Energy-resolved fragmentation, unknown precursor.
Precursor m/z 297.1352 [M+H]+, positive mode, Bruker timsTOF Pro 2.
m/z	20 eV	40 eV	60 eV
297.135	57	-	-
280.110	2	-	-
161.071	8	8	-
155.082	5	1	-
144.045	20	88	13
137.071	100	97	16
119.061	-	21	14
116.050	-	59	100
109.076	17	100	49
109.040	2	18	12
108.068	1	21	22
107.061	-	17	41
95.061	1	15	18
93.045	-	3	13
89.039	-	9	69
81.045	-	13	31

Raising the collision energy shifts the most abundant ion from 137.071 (C7H9N2O+) to 116.050 (C8H6N+).
Assign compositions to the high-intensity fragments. 144.045 C9H6NO+; 137.071 C7H9N2O+; 119.061 C7H7N2+; 116.050 C8H6N+; 109.076 C6H9N2+; 109.040 C5H5N2O+; 108.068 C6H8N2+; 107.061 C6H7N2+
Assigned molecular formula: C16H16N4O2
Structure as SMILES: Cc1cc(C#N)ccc1C(=O)NC1(c2ncc[nH]2)CCOC1
State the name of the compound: 4-cyano-N-[3-(1H-imidazol-2-yl)oxolan-3-yl]-2-methylbenzamide
